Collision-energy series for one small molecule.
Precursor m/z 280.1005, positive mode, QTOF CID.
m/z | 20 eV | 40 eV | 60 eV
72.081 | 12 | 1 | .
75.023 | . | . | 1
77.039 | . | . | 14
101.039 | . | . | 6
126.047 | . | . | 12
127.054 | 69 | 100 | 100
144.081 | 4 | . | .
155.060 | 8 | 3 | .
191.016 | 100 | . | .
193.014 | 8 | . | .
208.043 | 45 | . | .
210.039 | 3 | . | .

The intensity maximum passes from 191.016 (C10H7O2S+) at low energy to 127.054 (C10H7+) at high energy.
Adduct: [M+H]+
Formula: C14H17NO3S
Smiles: CCC(CO)NS(=O)(=O)c1ccc2ccccc2c1
